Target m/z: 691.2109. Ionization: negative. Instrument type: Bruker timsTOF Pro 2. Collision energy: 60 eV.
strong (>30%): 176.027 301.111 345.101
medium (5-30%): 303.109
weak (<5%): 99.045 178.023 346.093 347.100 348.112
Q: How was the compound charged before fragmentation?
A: [2M-H]-
Q: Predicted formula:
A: C18H19ClN2O3
Q: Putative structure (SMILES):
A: Cc1ccc2cc(Cl)cc(C(=O)N3CC(C(=O)O)CCC3C)c2n1
Q: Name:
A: 1-(6-chloro-2-methylquinoline-8-carbonyl)-6-methylpiperidine-3-carboxylic acid
